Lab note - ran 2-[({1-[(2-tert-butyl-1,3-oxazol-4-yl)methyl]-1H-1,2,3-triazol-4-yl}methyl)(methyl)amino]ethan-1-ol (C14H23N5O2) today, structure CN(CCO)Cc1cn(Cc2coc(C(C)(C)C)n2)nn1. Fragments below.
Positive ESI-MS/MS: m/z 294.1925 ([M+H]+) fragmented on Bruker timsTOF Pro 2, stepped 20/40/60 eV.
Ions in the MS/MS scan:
Mass, Relative (%)
294.193, 100
138.092, 93
191.118, 75
135.056, 57
112.076, 46
82.029, 35
266.187, 26
88.076, 22
Ion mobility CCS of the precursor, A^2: 179.8
